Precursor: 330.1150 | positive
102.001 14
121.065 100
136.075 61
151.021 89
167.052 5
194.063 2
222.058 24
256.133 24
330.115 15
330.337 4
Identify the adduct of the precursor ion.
[M+H]+
Which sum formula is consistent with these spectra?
C18H19NO3S
Precursor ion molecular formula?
C18H20NO3S+
Major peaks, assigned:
256.133 C16H18NO2+, 222.058 C11H12NO2S+, 151.021 C8H7OS+, 136.075 C8H10NO+, 121.065 C8H9O+
Lost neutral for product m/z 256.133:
C2H2OS
Q: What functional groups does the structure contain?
lactam, methoxy, thioether, benzene ring
Structure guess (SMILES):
C1(c2ccc(OC)cc2)SCC(=O)N1Cc1cccc(OC)c1
MS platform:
Orbitrap ID-X
Energy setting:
20% (normalized)
